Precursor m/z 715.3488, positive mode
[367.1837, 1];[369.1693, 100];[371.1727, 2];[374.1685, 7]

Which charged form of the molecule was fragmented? [2M+Na]+. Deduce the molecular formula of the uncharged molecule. C18H23FN4O2. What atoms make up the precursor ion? C36H46F2N8NaO4+. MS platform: Bruker timsTOF Pro 2. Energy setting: 40 eV. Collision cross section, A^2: 253.4.
